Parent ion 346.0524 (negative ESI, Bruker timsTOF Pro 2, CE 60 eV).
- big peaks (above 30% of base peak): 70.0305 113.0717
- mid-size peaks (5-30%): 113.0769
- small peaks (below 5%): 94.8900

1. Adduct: [M-H]-
2. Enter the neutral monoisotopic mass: 347.0604
3. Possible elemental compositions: C14H16Cl2FN3O2 (-2.0 ppm), C21H11F2NS (+4.8 ppm), C20H13NO3S (-5.6 ppm), C12H12ClF6N3 (-7.8 ppm), C18H18ClNS2 (+7.9 ppm); 104 CHNOPSFCl formulas within 10 ppm
4. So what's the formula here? C14H16Cl2FN3O2
5. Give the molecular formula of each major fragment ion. 113.0717 C5H9N2O-; 70.0305 C3H4NO-
6. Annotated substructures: amide; urea; benzene ring; pyrrolidine; aryl fluoride; aryl chloride
7. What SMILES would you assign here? CC(NC(=O)N1CCC(C(N)=O)C1)c1cc(F)c(Cl)cc1Cl
8. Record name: N1-[1-(2,4-dichloro-5-fluorophenyl)ethyl]pyrrolidine-1,3-dicarboxamide
